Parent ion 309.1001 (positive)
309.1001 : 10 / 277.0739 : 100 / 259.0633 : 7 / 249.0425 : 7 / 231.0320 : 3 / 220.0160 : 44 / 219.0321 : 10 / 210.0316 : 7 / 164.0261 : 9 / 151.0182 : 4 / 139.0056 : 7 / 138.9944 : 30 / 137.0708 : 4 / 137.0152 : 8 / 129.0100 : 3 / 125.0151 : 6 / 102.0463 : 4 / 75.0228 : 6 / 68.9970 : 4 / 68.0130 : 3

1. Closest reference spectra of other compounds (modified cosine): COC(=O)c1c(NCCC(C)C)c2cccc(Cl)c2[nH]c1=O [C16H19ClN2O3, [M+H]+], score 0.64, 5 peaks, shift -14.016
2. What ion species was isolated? [M+H]+
3. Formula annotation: C15H17ClN2O3
4. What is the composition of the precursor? C15H18ClN2O3+
5. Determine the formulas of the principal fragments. 277.0739 C14H14ClN2O2+, 249.0425 C12H10ClN2O2+, 220.0160 C11H7ClNO2+, 219.0321 C11H8ClN2O+, 164.0261 C9H7ClN+
6. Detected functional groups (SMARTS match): amide; methoxy; benzene ring; aryl chloride
7. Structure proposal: c1cc(-c2cc(CC(=O)NCCCOC)no2)ccc1Cl
8. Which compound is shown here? 2-(5-(4-chlorophenyl)isoxazol-3-yl)-N-(3-methoxypropyl)acetamide
9. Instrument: Orbitrap ID-X, MSn scans merged into one pseudo-MS2
10. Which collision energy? merged NCE 15/20/40/60
